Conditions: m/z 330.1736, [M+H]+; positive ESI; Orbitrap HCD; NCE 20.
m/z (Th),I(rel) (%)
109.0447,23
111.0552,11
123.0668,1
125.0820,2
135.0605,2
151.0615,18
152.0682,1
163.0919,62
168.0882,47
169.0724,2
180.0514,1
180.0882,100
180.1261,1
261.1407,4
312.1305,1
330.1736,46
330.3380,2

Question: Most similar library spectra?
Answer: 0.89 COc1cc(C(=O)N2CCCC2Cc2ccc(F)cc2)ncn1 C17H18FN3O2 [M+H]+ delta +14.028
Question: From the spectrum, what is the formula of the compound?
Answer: C17H20FN5O
Question: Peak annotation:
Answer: 261.1407 C15H18FN2O+; 180.0882 C7H10N5O+; 168.0882 C6H10N5O+; 163.0919 C11H12F+; 151.0615 C6H7N4O+; 111.0552 C5H7N2O+; 109.0447 C7H6F+
Question: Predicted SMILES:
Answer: N(CC1(Cc2ccc(F)cc2)CC1)C(=O)N1CCn2ncnc2C1
